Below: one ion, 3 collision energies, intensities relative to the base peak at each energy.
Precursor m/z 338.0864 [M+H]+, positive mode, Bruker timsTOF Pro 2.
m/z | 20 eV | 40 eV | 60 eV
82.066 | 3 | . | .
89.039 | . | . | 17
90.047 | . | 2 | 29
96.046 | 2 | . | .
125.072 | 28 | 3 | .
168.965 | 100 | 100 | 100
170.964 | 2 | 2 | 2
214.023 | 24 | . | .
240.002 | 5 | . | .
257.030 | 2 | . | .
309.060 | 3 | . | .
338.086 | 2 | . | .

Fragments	214.023 C9H13BrN+, 168.965 C7H6Br+, 125.072 C6H9N2O+, 90.047 C7H6+, 89.039 C7H5+
Formula	C15H20BrN3O
Smiles	CCN(Cc1ccccc1Br)C(=O)NC1C2CNCC21
